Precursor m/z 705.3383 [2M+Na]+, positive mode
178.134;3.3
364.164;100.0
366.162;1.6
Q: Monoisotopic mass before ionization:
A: 341.1739
Q: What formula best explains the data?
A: C19H23N3O3
Q: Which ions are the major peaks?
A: 364.164 C19H23N3NaO3+
Q: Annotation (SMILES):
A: O=C(c1ccc(-n2cccn2)cc1)N1CCOCC1C1CCCC1O
Q: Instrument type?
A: Bruker timsTOF Pro 2
Q: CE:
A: 40 eV
Q: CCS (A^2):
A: 265.2
